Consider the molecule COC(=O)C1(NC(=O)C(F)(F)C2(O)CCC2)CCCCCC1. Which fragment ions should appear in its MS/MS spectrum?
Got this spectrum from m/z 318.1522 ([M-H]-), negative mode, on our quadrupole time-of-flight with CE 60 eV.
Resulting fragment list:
93.0149 -- 100; 121.0479 -- 3; 132.0812 -- 7
133.0650 -- 15; 152.0878 -- 98; 153.0706 -- 11
167.0398 -- 9; 196.0773 -- 23
